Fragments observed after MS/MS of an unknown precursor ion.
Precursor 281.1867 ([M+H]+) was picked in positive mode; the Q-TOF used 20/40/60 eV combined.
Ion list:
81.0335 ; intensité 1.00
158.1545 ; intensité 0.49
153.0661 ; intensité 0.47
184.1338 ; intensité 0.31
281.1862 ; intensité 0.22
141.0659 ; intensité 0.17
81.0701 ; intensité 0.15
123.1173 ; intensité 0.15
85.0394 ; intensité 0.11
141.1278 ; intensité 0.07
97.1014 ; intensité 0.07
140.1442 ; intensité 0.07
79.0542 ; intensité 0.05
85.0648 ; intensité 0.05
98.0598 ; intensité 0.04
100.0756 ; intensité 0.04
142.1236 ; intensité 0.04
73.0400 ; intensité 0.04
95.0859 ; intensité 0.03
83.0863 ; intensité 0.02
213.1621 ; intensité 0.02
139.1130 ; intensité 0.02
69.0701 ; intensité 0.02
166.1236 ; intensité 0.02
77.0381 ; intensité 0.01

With [M+H]+ as the ion type, we get M = 281.1867 - 1.0073 = 280.1794.
There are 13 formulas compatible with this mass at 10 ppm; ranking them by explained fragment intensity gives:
C15H24N2O3 +2.6 ppm, 100%
C13H21FN6 -6.2 ppm, 69%
C8H24N8OS +0.2 ppm, 58%
Peak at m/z 153.0661: consistent with C7H9N2O2+ from C15H24N2O3, impossible for C13H21FN6.
Best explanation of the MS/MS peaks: C15H24N2O3 (+2.6 ppm, RDBE 5).
Fragment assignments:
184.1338 C10H18NO2+, loss of C5H7NO
158.1545 C9H20NO+, loss of C6H5NO2
153.0661 C7H9N2O2+, loss of C8H16O
141.1278 C9H17O+, loss of C6H8N2O2
141.0659 C6H9N2O2+, loss of C9H16O
123.1173 C9H15+, loss of C6H10N2O3
85.0394 C3H5N2O+, loss of C12H20O2
81.0701 C6H9+, loss of C9H16N2O3
81.0335 C5H5O+, loss of C10H20N2O2
Substructures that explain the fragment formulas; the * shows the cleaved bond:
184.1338 *C(=O)NCC1CCOC1C(C)(C)C
158.1545 *NCC1CCOC1C(C)(C)C
153.0661 *CNC(=O)NCc1ccco1
141.1278 *CC1CCOC1C(C)(C)C
The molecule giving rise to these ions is CC(C)(C)C1OCCC1CNC(=O)NCc1ccco1 (C15H24N2O3).
